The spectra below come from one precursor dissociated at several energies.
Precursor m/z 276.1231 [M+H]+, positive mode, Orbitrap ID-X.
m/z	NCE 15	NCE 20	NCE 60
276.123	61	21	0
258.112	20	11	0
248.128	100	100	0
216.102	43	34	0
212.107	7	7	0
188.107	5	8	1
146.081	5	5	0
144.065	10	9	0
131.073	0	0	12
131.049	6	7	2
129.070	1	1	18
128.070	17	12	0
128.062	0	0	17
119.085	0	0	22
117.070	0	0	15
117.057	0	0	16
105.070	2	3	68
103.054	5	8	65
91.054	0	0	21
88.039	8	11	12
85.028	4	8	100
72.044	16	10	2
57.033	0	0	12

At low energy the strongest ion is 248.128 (C14H18NO3+), but at high energy 85.028 (C4H5O2+) outgrows it.
FORMULA	C15H17NO4
SMILES	O=C(O)CC1CN(C(=O)C2Cc3ccccc32)CCO1
